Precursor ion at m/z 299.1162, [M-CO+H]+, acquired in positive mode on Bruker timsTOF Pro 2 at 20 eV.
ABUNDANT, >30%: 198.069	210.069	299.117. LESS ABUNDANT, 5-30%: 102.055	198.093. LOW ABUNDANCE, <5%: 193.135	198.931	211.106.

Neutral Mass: 326.1033
Precursor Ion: C14H20ClN2O3+
Fragments: 210.069 C11H13ClNO+; 198.069 C10H13ClNO+; 102.055 C4H8NO2+
Formula: C15H19ClN2O4
Rdbe: 7
Groups: carboxylic acid, amide, aniline nitrogen, benzene ring, morpholine, aryl chloride
Smiles: CC(C(=O)O)C(=O)NCc1cc(Cl)ccc1N1CCOCC1
